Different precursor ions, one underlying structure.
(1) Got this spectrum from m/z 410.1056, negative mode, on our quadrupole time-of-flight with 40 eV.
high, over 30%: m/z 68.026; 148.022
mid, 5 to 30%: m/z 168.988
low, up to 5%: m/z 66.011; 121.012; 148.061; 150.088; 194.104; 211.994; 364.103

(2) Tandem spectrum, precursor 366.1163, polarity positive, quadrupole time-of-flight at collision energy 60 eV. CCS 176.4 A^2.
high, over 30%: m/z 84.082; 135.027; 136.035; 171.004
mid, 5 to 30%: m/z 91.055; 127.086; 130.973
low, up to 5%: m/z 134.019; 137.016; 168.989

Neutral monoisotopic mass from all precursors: 365.1074 from 410.1056 as [M+HCOO]-, 365.1090 from 366.1163 as [M+H]+.
FORMULA	C16H20ClN5OS
FRAGMENTS	from the [M+H]+ precursor, 171.004 C8H8ClS+, 136.035 C8H8S+, 135.027 C8H7S+, 127.086 C6H11N2O+, 84.082 C5H10N+
SMILES	O=C(NC1CCCc2sc(Cl)cc21)N1CCCC(n2cncn2)C1
NAME	N-(2-chloro-4,5,6,7-tetrahydro-1-benzothiophen-4-yl)-3-(1H-1,2,4-triazol-1-yl)piperidine-1-carboxamide
